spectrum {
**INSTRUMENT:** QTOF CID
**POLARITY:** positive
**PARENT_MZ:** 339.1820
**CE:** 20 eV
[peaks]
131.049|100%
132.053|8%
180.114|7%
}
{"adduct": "[M+H]+", "formula": "C19H22N4O2", "rdbe": "11", "groups": "lactam, secondary amine, benzene ring, furan, pyrazole", "smiles": "CN1C(=O)CC(CNCc2cc3ccccc3o2)C1c1cnn(C)c1"}
